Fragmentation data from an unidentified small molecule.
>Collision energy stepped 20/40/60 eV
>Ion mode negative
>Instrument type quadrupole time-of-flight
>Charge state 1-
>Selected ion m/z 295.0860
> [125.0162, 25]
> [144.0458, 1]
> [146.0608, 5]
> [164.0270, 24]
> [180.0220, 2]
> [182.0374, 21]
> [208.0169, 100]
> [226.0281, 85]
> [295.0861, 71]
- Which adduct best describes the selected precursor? [M-H]-
- NEUTRAL_LOSSES: C4H9NO (morpholine) to 208.0169
- Neutral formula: C14H17ClN2O3
- Which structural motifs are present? amide, benzene ring, morpholine, aryl chloride
- Top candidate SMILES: Cc1cc(C(=O)NCC(=O)N2CCOCC2)ccc1Cl
